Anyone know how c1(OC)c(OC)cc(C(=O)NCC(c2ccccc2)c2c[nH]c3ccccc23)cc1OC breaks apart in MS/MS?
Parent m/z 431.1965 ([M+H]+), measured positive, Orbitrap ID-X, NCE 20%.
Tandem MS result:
major (above 30% of base peak): 195.065 [C10H11O4+]	220.112 [C16H14N+] | moderate (5-30%): 314.139 [C18H20NO4+] | minor (below 5%): 212.092 [C10H14NO4+]
